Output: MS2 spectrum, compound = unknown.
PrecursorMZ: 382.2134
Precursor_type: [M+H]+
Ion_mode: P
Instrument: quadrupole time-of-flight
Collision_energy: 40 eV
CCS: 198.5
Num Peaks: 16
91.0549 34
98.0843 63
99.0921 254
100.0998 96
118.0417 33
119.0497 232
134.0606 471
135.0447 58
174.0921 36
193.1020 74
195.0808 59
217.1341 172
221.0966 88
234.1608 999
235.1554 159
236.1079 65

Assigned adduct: [M+H]+. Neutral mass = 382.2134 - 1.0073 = 381.2061 Da.
Candidate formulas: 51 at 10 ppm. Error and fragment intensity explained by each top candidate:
C22H27N3O3 +2.3 ppm, 95%
C17H28ClN7O +4.6 ppm, 90%
C16H28N7O2P +5.0 ppm, 90%
C15H24FN9O2 +6.4 ppm, 95%
C17H25F2N7O -7.2 ppm, 93%
Tie-break: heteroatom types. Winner C22H27N3O3 (+2.3 ppm, RDBE 11); runner-up C15H24FN9O2 needs more element kinds.
Annotated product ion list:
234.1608 C13H20N3O+, loss of C9H8O2
217.1341 C13H17N2O+, loss of C9H11NO2
134.0606 C8H8NO+, loss of C14H20N2O2
119.0497 C8H7O+, loss of C14H21N3O2
99.0921 C5H11N2+, loss of C17H17NO3
Candidate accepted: c1(C(C)(NC(=O)c2cccc(CN3CCN(C)CC3)c2)C(=O)O)ccccc1, C22H27N3O3.
